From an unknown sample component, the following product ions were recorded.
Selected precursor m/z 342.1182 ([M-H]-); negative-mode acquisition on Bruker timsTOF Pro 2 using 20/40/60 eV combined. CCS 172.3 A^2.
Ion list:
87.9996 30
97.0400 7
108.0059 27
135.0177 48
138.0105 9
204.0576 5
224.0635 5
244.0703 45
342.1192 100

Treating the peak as [M-H]- leaves a neutral of 342.1182 + 1.0073 = 343.1255 Da.
Against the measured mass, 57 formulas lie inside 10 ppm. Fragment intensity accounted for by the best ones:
C14H16F3N5O2 -0.4 ppm, 100%
C9H17ClF3N9 +2.1 ppm, 100%
C17H15F2N5O +2.9 ppm, 100%
C13H22N5O2PS +6.7 ppm, 100%
C12H15F6N5 +6.7 ppm, 100%
C12H15F6N5 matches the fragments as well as C14H16F3N5O2; still, the formula is C14H16F3N5O2 (-0.4 ppm, RDBE 8).
Fragment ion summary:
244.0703 C10H9F3N3O-, loss of C4H6N2O
224.0635 C10H8F2N3O-, loss of C4H7FN2O
204.0576 C10H7FN3O-, loss of C4H8F2N2O
138.0105 C5HFN3O-, loss of C9H14F2N2O
135.0177 C4H2F3N2-, loss of C10H13N3O2
97.0400 C4H5N2O-, loss of C10H10F3N3O
Structural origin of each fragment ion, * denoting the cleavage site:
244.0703 *C1CCCC1NC(=O)c1[nH]ncc1C(F)(F)F
135.0177 *c1[nH]ncc1C(F)(F)F
97.0400 *Oc1cnn(C)c1
Confirmed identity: N-[(1S,2R)-2-[(1-methyl-1H-pyrazol-4-yl)oxy]cyclopentyl]-4-(trifluoromethyl)-1H-pyrazole-5-carboxamide, C14H16F3N5O2, Cn1cc(OC2CCCC2NC(=O)c2[nH]ncc2C(F)(F)F)cn1
